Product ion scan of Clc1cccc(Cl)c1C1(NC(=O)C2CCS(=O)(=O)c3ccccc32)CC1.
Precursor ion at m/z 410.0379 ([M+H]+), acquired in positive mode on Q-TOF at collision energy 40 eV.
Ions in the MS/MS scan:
strong (>30%): 116.063 [C9H8+] 117.071 [C9H9+] 135.027 [C8H7S+] 181.033 [C9H9O2S+]
medium (5-30%): 91.056 [C7H7+] 115.055 [C9H7+] 149.016 [C9H6Cl+] 150.024 151.023 [C8H7OS+] 163.022 [C9H7OS+] 184.992 [C9H7Cl2+] 202.020 [C9H10Cl2N+]
weak (<5%): 134.020 [C8H6S+]
CCS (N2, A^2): 182.5
